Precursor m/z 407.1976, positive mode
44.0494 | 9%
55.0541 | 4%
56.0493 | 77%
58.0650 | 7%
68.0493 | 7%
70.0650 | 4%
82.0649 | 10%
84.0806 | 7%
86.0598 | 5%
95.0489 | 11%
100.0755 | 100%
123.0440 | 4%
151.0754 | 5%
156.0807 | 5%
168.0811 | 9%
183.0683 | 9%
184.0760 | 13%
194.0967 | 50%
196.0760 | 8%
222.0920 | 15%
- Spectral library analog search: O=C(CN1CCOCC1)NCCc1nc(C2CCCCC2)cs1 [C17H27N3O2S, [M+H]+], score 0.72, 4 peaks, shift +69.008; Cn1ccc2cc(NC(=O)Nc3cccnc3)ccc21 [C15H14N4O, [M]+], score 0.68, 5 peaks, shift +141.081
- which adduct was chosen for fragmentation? [M+H]+
- Formula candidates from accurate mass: C17H26N8O2S (+0.9 ppm), C22H31O5P (-1.4 ppm), C14H33ClFN4O4P (-2.2 ppm), C24H26N2O4 (+2.6 ppm), C15H31N6O3PS (-3.1 ppm); 55 CHNOPSFCl formulas within 5 ppm
- State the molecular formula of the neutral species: C24H26N2O4
- Annotate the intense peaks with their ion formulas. 222.0920 C15H12NO+, 194.0967 C14H12N+, 184.0760 C12H10NO+, 168.0811 C12H10N+, 100.0755 C5H10NO+, 95.0489 C6H7O+, 82.0649 C5H8N+, 56.0493 C3H6N+
- Total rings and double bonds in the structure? 13
- Into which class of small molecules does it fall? Organoheterocyclic compounds > Indoles and derivatives > Carbazoles
- Predicted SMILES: COc1ccccc1OCCNCC(O)COc1cccc2[nH]c3ccccc3c12
- Best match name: carvedilol
- Instrument: Orbitrap ID-X
- Energy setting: NCE 60%
